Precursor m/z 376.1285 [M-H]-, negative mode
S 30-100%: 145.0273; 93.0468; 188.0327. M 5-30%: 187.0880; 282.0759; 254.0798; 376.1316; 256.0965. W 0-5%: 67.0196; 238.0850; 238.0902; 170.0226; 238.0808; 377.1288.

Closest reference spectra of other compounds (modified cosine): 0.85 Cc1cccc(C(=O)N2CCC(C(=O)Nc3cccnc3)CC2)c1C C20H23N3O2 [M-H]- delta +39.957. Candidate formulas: C19H18F3N3O2 (+1.8 ppm), C17H29ClNO2PS (+3.3 ppm), C17H20FN5O2S (+9.6 ppm); 105 CHNOPSFCl formulas within 10 ppm. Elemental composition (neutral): C19H18F3N3O2. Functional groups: amide; benzene ring; pyridine; piperidine; trifluoromethyl. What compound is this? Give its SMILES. O=C(Nc1cccnc1)C1CCN(C(=O)c2ccc(C(F)(F)F)cc2)CC1. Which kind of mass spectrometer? Bruker timsTOF Pro 2. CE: 40 eV. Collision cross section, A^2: 193.0.
